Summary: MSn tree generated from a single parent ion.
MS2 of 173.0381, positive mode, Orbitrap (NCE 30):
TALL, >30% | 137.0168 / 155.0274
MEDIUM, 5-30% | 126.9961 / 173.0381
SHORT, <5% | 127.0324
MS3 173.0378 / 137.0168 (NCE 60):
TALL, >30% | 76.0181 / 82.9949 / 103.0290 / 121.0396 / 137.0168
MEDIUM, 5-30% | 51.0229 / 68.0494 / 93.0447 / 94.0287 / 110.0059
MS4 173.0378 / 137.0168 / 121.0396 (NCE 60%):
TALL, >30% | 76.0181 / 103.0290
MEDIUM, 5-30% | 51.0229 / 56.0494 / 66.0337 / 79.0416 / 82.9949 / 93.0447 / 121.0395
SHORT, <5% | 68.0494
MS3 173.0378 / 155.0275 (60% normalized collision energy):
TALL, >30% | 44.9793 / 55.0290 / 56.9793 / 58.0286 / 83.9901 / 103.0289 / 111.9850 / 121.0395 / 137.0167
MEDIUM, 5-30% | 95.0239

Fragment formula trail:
C6H9N2O2S+, minus H4O2 gives C6H5N2S+
C6H9N2O2S+, minus H2O gives C6H7N2OS+
Question: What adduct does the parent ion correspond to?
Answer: [M+H]+
Question: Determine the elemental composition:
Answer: C6H8N2O2S
Question: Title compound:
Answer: 5-(ethylamino)-1,3-thiazole-4-carboxylic acid
Question: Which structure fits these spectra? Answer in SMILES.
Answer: CCNc1scnc1C(=O)O
